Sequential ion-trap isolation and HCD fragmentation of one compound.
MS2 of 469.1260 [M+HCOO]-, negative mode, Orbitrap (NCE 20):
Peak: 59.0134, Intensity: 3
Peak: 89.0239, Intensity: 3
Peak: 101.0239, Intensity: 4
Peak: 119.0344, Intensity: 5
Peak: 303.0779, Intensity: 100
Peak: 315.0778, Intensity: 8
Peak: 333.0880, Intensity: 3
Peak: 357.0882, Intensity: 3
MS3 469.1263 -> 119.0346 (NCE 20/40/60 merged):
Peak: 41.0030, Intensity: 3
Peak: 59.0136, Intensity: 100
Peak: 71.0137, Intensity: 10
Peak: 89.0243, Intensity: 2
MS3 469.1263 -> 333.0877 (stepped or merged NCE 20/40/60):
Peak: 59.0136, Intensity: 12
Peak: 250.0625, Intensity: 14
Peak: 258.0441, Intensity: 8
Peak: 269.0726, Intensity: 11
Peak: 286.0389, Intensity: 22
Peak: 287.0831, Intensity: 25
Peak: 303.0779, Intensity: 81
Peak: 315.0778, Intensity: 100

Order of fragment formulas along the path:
C22H26ClO9- -(C18H19ClO5)-> C4H7O4-
C22H26ClO9- -(C4H8O5)-> C18H18ClO4-
1. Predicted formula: C21H25ClO7
2. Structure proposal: CCOc1ccc(Cc2cc(C3(O)OC(CO)C(O)C(O)C3O)ccc2Cl)cc1
3. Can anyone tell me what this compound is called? Dapagliflozin impurity
